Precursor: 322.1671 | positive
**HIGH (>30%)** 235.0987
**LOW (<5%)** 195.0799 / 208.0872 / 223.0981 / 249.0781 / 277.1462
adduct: [M+H]+
formula: C18H19N5O
smiles: Cc1cc(NCC(C)(C)C(N)=O)n2c(nc3ccccc32)c1C#N
instrument: Bruker timsTOF Pro 2
collision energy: 40 eV
ccs: 179.3
